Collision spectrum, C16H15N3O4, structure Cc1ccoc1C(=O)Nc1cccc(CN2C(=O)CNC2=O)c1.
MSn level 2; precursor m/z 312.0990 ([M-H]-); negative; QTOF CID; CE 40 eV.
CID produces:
strong (>30%): 99.0196 [C3H3N2O2-]
medium (5-30%): 255.0784 [C14H11N2O3-] 230.0706 230.0573 [C11H8N3O3-] 118.0288 [C7H4NO-] 81.0346 [C5H5O-]
weak (<5%): 241.0975 [C14H13N2O2-] 145.0417 [C8H5N2O-]
CCS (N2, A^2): 173.4
